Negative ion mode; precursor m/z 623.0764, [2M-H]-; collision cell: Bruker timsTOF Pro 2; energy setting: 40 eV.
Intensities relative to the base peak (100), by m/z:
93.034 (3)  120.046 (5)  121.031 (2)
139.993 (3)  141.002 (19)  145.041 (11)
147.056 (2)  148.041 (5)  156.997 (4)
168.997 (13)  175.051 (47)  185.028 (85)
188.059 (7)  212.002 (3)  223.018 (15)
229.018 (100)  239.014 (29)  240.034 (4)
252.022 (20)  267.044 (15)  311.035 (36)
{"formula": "C12H12N2O6S", "smiles": "CCOc1ccc(S(=O)(=O)Nc2cnoc2)cc1C(=O)O"}
